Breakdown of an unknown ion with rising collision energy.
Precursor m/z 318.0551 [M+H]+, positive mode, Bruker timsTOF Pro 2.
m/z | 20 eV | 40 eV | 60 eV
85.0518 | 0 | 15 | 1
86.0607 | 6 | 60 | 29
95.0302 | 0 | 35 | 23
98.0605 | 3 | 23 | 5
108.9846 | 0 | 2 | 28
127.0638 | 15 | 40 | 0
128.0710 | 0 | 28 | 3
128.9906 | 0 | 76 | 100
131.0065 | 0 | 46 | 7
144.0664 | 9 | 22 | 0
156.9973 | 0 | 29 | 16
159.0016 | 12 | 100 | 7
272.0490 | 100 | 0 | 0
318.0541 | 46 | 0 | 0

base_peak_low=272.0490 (C12H12ClFNO3+); base_peak_high=128.9906 (C6H3ClF+)
- Assign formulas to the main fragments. 272.0490 C12H12ClFNO3+; 159.0016 C7H5ClFO+; 144.0664 C6H10NO3+; 131.0065 C6H5ClF+; 128.9906 C6H3ClF+; 128.0710 C6H10NO2+; 127.0638 C6H9NO2+; 98.0605 C5H8NO+
- Which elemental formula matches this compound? C13H13ClFNO5
- Any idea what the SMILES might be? O=C(O)C1CN(C(=O)COc2ccc(F)c(Cl)c2)CCO1
- Name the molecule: 4-[2-(3-chloro-4-fluorophenoxy)acetyl]morpholine-2-carboxylic acid
